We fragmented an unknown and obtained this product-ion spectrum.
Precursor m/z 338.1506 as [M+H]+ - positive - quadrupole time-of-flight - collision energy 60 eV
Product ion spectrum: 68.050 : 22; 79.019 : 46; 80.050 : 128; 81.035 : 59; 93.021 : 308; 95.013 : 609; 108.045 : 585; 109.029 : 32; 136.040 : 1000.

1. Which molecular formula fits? C19H19N3O3
2. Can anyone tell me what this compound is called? 2-[1-(6-methoxypyridine-3-carbonyl)piperidin-2-yl]-1,3-benzoxazole
3. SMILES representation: COc1ccc(C(=O)N2CCCCC2c2nc3ccccc3o2)cn1
